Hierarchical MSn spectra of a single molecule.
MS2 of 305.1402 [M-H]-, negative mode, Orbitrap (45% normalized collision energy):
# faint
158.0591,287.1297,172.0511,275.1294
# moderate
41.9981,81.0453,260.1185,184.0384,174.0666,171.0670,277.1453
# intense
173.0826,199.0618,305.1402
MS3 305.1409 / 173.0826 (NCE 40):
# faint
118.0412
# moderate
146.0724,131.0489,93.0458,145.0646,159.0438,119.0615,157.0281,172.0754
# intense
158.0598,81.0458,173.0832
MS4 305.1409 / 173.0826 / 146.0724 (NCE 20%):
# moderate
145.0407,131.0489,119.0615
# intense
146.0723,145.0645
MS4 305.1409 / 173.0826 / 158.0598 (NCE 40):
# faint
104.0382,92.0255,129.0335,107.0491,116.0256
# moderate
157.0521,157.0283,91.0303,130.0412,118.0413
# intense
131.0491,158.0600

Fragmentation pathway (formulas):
C18H17N4O-, minus C9H8O gives C9H9N4-, minus CHN gives C8H8N3-
C18H17N4O-, minus C9H8O gives C9H9N4-, minus CH3 gives C8H6N4-
Q: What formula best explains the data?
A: C18H18N4O
Q: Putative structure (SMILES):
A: c1cc(-n2ccnc2C)ncc1NC(=O)c1cc(C)ccc1C
